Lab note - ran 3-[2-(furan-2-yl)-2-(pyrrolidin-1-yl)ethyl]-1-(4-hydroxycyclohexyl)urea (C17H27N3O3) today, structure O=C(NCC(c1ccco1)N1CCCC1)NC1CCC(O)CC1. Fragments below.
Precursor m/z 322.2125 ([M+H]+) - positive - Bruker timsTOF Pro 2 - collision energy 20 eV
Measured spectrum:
110.0607	40
153.0666	9
181.1341	5
207.1135	5
251.1396	100
322.2128	46
Collision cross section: 182.7
